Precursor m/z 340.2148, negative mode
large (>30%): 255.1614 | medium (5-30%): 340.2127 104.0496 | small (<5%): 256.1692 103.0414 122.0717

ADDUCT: [M-H]-
CANDIDATE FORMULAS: C19H27N5O (+1.5 ppm), C15H32FNO6 (+2.1 ppm), C11H31N7O3S (+3.4 ppm), C14H27F4N5 (+5.3 ppm); 19 CHNOPSFCl formulas within 10 ppm
FORMULA: C19H27N5O
FRAGMENTS: 255.1614 C15H19N4-; 104.0496 C7H6N-
SMILES: CC(C)NC(=O)Nc1ccc(CNC2CCCc3c2cnn3C)cc1
INSTRUMENT: Bruker timsTOF Pro 2
COLLISION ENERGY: 20/40/60 eV combined
CCS: 198.8
